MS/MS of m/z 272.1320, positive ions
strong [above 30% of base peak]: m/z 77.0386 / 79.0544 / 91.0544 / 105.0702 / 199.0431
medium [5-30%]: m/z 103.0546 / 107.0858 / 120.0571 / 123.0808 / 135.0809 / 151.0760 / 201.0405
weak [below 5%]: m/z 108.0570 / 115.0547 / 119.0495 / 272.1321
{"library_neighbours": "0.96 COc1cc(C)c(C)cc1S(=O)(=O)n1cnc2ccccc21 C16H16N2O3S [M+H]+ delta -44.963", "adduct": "[M+H]+", "neutral_mass": "271.1242", "formula": "C13H21NO3S", "fragments": "199.0431 C9H11O3S+, 105.0702 C8H9+, 91.0544 C7H7+", "rdbe": "4", "smiles": "COc1cc(C)c(C)cc1S(=O)(=O)NCC(C)C", "instrument": "Bruker timsTOF Pro 2", "collision_energy": "20/40/60 eV combined", "ccs": "160.9"}
